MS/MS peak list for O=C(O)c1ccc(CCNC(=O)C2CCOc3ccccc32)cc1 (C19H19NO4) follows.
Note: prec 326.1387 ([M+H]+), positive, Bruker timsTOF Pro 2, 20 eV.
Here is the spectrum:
119.050:6 131.050:48 133.065:100 148.076:26 149.060:11 166.087:47 308.128:66 326.139:31
CCS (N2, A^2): 175.1
